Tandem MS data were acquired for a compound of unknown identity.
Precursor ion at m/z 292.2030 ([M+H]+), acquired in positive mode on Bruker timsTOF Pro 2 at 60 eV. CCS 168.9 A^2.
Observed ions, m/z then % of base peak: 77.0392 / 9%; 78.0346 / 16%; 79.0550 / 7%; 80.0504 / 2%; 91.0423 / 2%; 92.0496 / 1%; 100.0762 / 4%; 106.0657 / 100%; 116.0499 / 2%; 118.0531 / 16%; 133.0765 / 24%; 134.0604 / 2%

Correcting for [M+H]+, the parent compound comes out at 292.2030 - 1.0073 = 291.1957 Da.
Got 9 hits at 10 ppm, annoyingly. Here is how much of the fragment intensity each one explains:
C14H30NO3P -2.1 ppm, 6%
C16H25N3O2 +3.6 ppm, 99%
C11H23F2N7 -8.8 ppm, 13%
C9H22FN9O +8.9 ppm, 16%
Top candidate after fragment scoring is C16H25N3O2 at +3.6 ppm with RDBE 6.
So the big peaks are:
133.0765 C8H9N2+, loss of C8H17NO2
118.0531 C7H6N2+, loss of C9H20NO2
106.0657 C7H8N+, loss of C9H18N2O2
78.0346 C5H4N+, loss of C11H22N2O2
77.0392 C6H5+, loss of C10H21N3O2
Fragmentation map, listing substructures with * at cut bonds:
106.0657 *c1ncccc1CC
78.0346 *c1cccnc1*
Match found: C16H25N3O2 / CCc1cccnc1C(=O)NCC(C)CN1CCOCC1
